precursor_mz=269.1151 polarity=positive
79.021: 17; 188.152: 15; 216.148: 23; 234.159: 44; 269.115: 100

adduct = [M+Na]+
candidate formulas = C15H18O3 (+1.2 ppm), C8H18N6OS (-1.6 ppm), C12H19FO4 (-3.5 ppm); 5 CHNOPSFCl formulas within 5 ppm
formula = C15H18O3
instrument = Orbitrap ID-X
collision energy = stepped or merged NCE 20/30/60
